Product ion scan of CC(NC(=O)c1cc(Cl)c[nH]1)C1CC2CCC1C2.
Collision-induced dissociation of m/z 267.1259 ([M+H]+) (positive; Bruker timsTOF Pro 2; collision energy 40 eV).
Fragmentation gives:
# big peaks (> 30 %)
81.070 [C6H9+]
# mid-size peaks (5–30 %)
67.055 [C5H7+]	79.054 [C6H7+]	102.011 [C4H5ClN+]	123.117 [C9H15+]	127.990 [C5H3ClNO+]	145.016 [C5H6ClN2O+]
# small peaks (≤ 5 %)
67.042 [C4H5N+]	95.086 [C7H11+]	99.995 [C4H3ClN+]
